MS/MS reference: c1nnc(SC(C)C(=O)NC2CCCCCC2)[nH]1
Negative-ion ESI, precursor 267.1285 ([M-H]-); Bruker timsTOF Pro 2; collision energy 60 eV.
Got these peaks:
[68.025, 0.04](C2H2N3-) [70.984, 0.59] [98.989, 1.00](C4H3OS-) [99.998, 0.86](C2H2N3S-)
CCS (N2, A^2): 162.5
